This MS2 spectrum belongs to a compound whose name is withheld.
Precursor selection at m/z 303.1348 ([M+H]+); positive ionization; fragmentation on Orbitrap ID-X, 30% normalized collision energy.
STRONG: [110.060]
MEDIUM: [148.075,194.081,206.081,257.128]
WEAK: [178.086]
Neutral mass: 302.1267. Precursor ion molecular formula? C16H19N2O4+. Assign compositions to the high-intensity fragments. 257.128 C15H17N2O2+, 206.081 C11H12NO3+, 194.081 C10H12NO3+, 148.075 C9H10NO+, 110.060 C6H8NO+. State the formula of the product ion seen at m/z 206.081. C11H12NO3+. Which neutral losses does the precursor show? CH2O2 (formic acid (or H2O + CO)) to 257.128. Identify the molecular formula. C16H18N2O4. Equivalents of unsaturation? 9. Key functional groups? carboxylic acid, tertiary amine, benzene ring. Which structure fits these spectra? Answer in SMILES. C(=O)(O)C1c2ccccc2OCCN1Cc1nc(C)c(C)o1.
